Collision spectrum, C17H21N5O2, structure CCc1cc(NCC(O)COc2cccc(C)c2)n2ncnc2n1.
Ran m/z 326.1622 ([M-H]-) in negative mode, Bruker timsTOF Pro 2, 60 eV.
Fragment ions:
92.026  9 / 106.042  4 / 107.049  100 [C7H7O-] / 132.045  3 / 146.059  3 [C9H8NO-]
147.067  3 [C7H7N4-] / 161.084  8 [C8H9N4-] / 173.075  5
Ion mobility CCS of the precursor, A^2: 187.1
